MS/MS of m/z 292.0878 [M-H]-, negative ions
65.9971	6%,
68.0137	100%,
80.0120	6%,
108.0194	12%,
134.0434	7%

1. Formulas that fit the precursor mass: C10H9F2N9 (+0.6 ppm), C12H15N5O2S (+1.5 ppm), C10H14F3N5S (+9.8 ppm); 35 CHNOPSFCl formulas within 10 ppm
2. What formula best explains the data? C12H15N5O2S
3. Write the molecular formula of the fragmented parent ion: C12H14N5O2S-
4. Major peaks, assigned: 68.0137 C3H2NO-; 65.9971 C3NO-
5. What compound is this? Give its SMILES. c1conc1-c1nnc(NC2CC(=O)N(C(C)C)C2)s1
6. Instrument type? Bruker timsTOF Pro 2
7. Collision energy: 60 eV
8. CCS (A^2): 171.6
